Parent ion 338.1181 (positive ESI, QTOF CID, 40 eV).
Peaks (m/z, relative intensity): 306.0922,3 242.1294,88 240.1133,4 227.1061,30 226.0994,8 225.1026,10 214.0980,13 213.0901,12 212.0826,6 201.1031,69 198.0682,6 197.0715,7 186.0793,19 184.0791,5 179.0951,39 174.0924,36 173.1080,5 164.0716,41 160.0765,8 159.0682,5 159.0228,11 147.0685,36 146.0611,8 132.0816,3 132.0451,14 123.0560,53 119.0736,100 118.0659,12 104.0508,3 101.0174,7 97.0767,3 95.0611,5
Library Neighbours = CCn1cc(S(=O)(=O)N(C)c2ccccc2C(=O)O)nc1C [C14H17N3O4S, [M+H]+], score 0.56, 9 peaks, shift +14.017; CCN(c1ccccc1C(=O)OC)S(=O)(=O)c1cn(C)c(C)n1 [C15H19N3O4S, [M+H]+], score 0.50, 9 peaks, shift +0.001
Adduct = [M+H]+
Formula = C15H19N3O4S
Fragments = 179.0951 C10H13NO2+; 164.0716 C9H10NO2+; 147.0685 C9H9NO+; 132.0451 C8H6NO+; 119.0736 C8H9N+
Smiles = CCc1cccc(C(=O)OC)c1NS(=O)(=O)c1cn(C)c(C)n1
Name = methyl 2-(1,2-dimethyl-1H-imidazole-4-sulfonamido)-3-ethylbenzoate
